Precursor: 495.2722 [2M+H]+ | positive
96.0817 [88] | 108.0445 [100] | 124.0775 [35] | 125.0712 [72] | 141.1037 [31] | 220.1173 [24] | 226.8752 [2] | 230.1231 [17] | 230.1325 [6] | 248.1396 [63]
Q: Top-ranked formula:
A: C13H17N3O2
Q: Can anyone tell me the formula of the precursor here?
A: C26H35N6O4+
Q: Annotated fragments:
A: 248.1396 C13H18N3O2+, 141.1037 C7H13N2O+, 125.0712 C6H9N2O+, 124.0775 C7H10NO+, 108.0445 C6H6NO+, 96.0817 C6H10N+
Q: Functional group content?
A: amide; secondary amine; pyridine; pyrrolidine
Q: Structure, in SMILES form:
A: O=C(NCc1ccc[nH]c1=O)C12CCC1CNC2
Q: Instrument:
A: Bruker timsTOF Pro 2
Q: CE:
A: 60 eV
Q: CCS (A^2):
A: 219.3
